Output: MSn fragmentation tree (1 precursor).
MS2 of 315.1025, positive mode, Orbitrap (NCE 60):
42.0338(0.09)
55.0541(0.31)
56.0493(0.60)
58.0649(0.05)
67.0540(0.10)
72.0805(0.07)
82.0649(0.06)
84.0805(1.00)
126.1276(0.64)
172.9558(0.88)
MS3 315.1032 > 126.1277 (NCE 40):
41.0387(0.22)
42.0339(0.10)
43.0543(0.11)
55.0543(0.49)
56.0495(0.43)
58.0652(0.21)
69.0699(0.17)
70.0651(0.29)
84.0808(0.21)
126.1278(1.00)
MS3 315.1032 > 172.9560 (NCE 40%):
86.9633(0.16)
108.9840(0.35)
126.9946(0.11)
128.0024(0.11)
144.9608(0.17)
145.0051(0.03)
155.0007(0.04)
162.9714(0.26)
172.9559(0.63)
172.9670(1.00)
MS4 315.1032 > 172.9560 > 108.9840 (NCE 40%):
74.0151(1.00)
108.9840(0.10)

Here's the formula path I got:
C15H21Cl2N2O+ -(C7H5Cl2NO)-> C8H16N+
C15H21Cl2N2O+ -(C8H18N2)-> C7H3Cl2O+ -(CHClO)-> C6H2Cl+
So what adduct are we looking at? [M+H]+. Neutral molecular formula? C15H20Cl2N2O. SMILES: CC(C)N1CCC(NC(=O)c2c(Cl)cccc2Cl)CC1.
